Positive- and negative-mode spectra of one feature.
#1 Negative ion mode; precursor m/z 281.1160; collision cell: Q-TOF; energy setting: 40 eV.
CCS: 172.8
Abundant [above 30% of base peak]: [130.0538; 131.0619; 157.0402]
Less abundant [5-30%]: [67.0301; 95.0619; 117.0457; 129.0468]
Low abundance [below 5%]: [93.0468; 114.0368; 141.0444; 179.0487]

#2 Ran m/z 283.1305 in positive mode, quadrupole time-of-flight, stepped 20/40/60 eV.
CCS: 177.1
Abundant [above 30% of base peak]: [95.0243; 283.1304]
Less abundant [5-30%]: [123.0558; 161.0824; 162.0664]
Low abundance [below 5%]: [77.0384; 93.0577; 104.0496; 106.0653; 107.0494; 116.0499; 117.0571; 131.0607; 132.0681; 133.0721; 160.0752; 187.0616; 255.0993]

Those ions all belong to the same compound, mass 282.1233 from 281.1160 as [M-H]-, 282.1232 from 283.1305 as [M+H]+.
Q: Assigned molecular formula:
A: C14H14N6O
Q: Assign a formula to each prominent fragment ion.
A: from the [M+H]+ precursor, 255.0993 C12H11N6O+, 187.0616 C9H7N4O+, 161.0824 C8H9N4+, 123.0558 C6H7N2O+, 95.0243 C4H3N2O+
Q: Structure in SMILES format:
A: CCn1cc(C(=O)Nc2ccc(-n3ccnn3)cc2)cn1
